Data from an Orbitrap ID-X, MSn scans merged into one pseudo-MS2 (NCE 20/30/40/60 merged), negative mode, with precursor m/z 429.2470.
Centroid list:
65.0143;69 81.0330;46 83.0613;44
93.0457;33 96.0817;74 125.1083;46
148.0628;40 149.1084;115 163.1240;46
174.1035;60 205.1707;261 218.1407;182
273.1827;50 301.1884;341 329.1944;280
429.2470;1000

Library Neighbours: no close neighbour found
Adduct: [M-H]-
Formula: C19H30N10O2
Fragments: 329.1944 C14H21N10-; 273.1827 C14H21N6-; 93.0457 C5H5N2-; 81.0330 C3H3N3-; 65.0143 C3HN2-
Smiles: n1nc(CN(Cc2cn(CC(=O)O)nn2)Cc2cn(C(C)(C)C)nn2)cn1C(C)(C)C
Name: BTTAA
